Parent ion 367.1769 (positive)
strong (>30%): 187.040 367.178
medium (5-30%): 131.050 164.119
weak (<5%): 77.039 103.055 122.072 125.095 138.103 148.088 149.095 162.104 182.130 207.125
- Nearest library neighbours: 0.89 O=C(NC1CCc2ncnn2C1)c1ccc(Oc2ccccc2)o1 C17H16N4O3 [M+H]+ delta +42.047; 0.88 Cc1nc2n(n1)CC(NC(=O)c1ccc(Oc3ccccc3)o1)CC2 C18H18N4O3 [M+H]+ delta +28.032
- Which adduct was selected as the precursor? [M+H]+
- Predicted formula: C20H22N4O3
- Main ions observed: 207.125 C10H15N4O+; 187.040 C11H7O3+; 164.119 C9H14N3+; 148.088 C8H10N3+; 131.050 C9H7O+; 77.039 C6H5+
- Assigned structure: CC(C)c1nc2n(n1)CC(NC(=O)c1ccc(Oc3ccccc3)o1)CC2
- Give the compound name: 5-phenoxy-N-[2-(propan-2-yl)-5H,6H,7H,8H-[1,2,4]triazolo[1,5-a]pyridin-6-yl]furan-2-carboxamide
- Instrument: Bruker timsTOF Pro 2
- Energy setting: stepped 20/40/60 eV
- Collision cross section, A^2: 198.0
